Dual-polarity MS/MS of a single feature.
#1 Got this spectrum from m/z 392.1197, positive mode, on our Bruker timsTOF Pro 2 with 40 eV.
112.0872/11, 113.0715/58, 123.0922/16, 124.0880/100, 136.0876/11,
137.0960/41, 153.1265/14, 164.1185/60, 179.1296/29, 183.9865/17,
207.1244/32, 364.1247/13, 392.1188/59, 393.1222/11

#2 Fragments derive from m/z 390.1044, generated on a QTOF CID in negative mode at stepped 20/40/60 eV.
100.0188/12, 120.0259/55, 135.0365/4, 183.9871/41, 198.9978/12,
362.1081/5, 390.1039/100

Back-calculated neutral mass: 391.1124 from 392.1197 as [M+H]+; 391.1117 from 390.1044 as [M-H]-.
1. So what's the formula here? C17H18FN5O3S
2. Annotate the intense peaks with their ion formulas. from the [M+H]+ precursor, 207.1244 C10H15N4O+; 183.9865 C7H3FNO2S+; 179.1296 C9H15N4+; 164.1185 C9H14N3+; 113.0715 C5H9N2O+
3. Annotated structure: Cc1cc(N2CCCC(NS(=O)(=O)c3ccc(F)cc3C#N)C2=O)n(C)n1
